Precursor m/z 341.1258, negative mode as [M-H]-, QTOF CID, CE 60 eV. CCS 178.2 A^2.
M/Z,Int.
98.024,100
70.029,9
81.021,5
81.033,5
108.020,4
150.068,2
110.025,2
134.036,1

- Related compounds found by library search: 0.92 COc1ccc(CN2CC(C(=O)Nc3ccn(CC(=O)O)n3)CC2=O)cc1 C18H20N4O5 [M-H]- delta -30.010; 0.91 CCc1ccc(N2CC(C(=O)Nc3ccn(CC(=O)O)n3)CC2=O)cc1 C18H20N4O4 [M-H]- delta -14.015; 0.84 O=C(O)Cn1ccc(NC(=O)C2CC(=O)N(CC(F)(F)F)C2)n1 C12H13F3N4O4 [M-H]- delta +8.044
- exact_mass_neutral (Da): 342.1328
- Formula: C17H18N4O4
- Precursor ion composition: C17H17N4O4-
- Fragmentation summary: 108.020 C4H2N3O-; 98.024 C4H4NO2-; 70.029 C3H4NO-
- Proposed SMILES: O=C(O)Cn1ccc(NC(=O)C2CC(=O)N(Cc3ccccc3)C2)n1
